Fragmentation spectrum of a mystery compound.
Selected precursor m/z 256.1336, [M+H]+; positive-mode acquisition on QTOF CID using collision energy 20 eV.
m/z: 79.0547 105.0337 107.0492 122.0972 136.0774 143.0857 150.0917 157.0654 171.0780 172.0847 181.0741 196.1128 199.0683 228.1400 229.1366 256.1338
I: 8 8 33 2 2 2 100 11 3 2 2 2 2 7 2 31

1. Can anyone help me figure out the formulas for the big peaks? 157.0654 C11H9O+; 150.0917 C9H12NO+; 107.0492 C7H7O+
2. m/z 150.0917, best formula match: C9H12NO+
3. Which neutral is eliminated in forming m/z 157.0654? C5H9NO
4. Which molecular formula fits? C16H17NO2
5. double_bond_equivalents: 9
6. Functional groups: amide, benzene ring, furan
7. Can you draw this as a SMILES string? O=C(CCc1ccc(-c2ccccc2)o1)NC1CC1
